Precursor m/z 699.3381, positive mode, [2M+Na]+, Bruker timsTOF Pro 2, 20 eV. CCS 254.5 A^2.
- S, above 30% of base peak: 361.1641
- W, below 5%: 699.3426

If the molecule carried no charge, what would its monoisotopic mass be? 338.1743
Formula: C19H22N4O2
Elemental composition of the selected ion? C38H44N8NaO4+
